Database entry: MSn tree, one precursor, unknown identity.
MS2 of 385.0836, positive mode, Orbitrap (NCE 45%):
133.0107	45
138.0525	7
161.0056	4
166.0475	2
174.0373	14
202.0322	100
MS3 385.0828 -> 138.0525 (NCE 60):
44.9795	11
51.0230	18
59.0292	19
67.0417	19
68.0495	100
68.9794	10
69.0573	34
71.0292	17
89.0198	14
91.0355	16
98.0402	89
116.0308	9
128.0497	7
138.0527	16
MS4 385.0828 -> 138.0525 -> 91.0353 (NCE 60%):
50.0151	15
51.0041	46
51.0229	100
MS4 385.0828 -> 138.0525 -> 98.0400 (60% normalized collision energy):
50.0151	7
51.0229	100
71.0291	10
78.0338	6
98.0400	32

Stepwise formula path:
C17H16F3N2O3S+ -(C12H9NO3S)-> C5H7F3N+ -(CH2FN)-> C4H5F2+
C17H16F3N2O3S+ -(C12H9NO3S)-> C5H7F3N+ -(F2H2)-> C5H5FN+
ADDUCT	[M+H]+
FORMULA	C17H15F3N2O3S
SMILES	Cc1nc(-c2ccccc2)c(C(=O)N2CC(C(=O)O)C(C(F)(F)F)C2)s1
